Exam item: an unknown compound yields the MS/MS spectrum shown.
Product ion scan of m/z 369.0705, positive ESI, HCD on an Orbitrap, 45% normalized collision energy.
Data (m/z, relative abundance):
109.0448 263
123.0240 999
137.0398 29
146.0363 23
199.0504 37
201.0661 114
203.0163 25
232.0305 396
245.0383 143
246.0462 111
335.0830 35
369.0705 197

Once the [M+H]+ adduct is accounted for, M = 369.0705 - 1.0073 = 368.0632 Da.
Mass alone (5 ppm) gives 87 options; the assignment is C19H13FN2O3S, error +0.4 ppm, RDBE 14.
Fragment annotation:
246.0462 C12H10N2O2S+, loss of C7H4FO
245.0383 C12H9N2O2S+, loss of C7H5FO
201.0661 C11H9N2O2+, loss of C8H5FOS
123.0240 C7H4FO+, loss of C12H10N2O2S
109.0448 C7H6F+, loss of C12H8N2O3S; fluorobenzyl
The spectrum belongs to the C19H13FN2O3S compound O=C(CSc1ccc(-c2ccc3c(c2)OCO3)nn1)c1ccc(F)cc1.
